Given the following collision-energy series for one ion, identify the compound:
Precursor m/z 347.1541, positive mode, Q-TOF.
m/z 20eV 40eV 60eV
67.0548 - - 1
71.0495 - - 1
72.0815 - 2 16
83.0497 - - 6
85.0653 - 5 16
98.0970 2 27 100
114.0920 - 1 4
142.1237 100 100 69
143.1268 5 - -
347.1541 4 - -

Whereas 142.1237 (C8H16NO+) is the most intense fragment under gentle conditions, 98.0970 (C6H12N+) prevails under harsh ones.
{"adduct": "[M+H]+", "fragments": "142.1237 C8H16NO+, 98.0970 C6H12N+, 85.0653 C5H9O+, 72.0815 C4H10N+", "formula": "C17H22N4O2S", "smiles": "CCN(Cc1nnc(C(=O)Nc2ccccc2)s1)CC1CCCO1"}
